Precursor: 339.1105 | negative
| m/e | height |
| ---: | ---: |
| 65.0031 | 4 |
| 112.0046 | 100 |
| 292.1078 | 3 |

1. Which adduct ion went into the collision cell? [M-H]-
2. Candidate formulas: C17H16N4O4 (+1.8 ppm), C18H12N8 (-2.1 ppm), C17H17ClN6 (-7.5 ppm); 71 CHNOPSFCl formulas within 10 ppm
3. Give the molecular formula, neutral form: C17H16N4O4
4. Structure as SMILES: Cc1cc(C)n(-c2ccccc2CNC(=O)c2ccc([N+](=O)[O-])o2)n1
5. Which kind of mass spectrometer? Bruker timsTOF Pro 2
6. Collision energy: 20/40/60 eV combined
7. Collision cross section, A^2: 184.7
